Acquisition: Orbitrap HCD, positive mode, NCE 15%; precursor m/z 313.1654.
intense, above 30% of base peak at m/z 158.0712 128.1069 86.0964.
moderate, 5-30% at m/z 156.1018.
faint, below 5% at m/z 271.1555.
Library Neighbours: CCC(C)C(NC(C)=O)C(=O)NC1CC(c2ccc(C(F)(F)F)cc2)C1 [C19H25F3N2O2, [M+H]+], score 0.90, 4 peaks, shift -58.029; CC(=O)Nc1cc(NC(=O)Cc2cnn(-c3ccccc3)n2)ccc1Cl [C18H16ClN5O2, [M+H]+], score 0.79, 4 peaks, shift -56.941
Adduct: [M+H]+
Candidate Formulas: C14H24ClF3N2 (+0.4 ppm), C13H25FO7 (-1.0 ppm), C17H20N4O2 (-1.6 ppm); 17 CHNOPSFCl formulas within 5 ppm
Formula: C17H20N4O2
Groups: amide, benzene ring, indole
Smiles: o1nc(-c2ccc3[nH]ccc3c2)nc1C(CC(C)C)NC(C)=O
